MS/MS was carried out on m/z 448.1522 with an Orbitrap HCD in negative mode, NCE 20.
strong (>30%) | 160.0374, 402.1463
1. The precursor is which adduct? [M+HCOO]-
2. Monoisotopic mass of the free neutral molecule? 403.1541
3. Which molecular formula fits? C18H24F3N3O2S
4. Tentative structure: C1(CNC(=O)Nc2cccc(C(F)(F)F)c2)(N2CCSCC2)CCOCC1
